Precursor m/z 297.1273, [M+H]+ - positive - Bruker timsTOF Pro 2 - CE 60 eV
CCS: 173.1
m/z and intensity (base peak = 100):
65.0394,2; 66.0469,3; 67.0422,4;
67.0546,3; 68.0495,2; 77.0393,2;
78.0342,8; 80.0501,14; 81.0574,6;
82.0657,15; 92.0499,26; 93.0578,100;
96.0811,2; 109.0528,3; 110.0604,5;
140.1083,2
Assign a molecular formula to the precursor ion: C14H21N2O3S+
Major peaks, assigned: 93.0578 C6H7N+, 92.0499 C6H6N+, 82.0657 C5H8N+
Best-fit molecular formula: C14H20N2O3S
Groups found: sulfonamide; pyridine; pyrrolidine
What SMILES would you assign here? Cc1ccc(S(=O)(=O)N2CCC(C3CCOC3)C2)cn1
